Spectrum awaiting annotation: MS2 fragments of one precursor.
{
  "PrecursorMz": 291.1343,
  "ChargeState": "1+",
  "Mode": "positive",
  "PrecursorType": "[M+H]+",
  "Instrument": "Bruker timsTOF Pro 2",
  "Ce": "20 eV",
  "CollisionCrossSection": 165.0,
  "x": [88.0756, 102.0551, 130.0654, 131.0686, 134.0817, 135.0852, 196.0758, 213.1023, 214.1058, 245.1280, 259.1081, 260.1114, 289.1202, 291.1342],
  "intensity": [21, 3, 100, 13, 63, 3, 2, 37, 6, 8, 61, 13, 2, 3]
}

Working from [M+H]+: M = 291.1343 - 1.0073 = 290.1270 Da.
28 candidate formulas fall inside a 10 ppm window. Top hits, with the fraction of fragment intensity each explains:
C7H20ClFN6O3 +0.3 ppm, 55%
C15H18N2O4 +1.3 ppm, 88%
C8H15FN8O3 +6.6 ppm, 72%
C13H15FN6O -7.3 ppm, 51%
C15H19ClN4 -9.7 ppm, 42%
Result: C15H18N2O4 explains the most MS/MS signal at +1.3 ppm, RDBE 8.
So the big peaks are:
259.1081 C14H15N2O3+, loss of methanol (CH4O)
245.1280 C14H17N2O2+, loss of formic acid (or H2O + CO) (CH2O2)
213.1023 C13H13N2O+, loss of C2H6O3
134.0817 C5H12NO3+, loss of C10H7NO
130.0654 C9H8N+, loss of C6H11NO4; indolylmethyl (quinolinium)
102.0551 C4H8NO2+, loss of C11H11NO2
88.0756 C4H10NO+, loss of C11H9NO3
Substructure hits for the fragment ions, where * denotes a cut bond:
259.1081 *CCC(NC(=O)Cc1c[nH]c2ccccc12)C(=O)O
245.1280 *C(CCOC)NC(=O)Cc1c[nH]c2ccccc12
213.1023 *CCC(*)NC(=O)Cc1c[nH]c2ccccc12
134.0817 *NC(CCOC)C(=O)O
Candidate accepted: COCCC(NC(=O)Cc1c[nH]c2ccccc12)C(=O)O, C15H18N2O4.
